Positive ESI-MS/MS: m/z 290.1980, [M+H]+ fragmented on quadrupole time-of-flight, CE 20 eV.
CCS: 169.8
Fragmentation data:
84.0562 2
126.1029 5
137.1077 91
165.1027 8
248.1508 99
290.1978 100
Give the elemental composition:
C15H23N5O
Predicted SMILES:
c1(C(C)C(=O)Nc2ccnn2C(C)C)c(C)nn(C)c1C
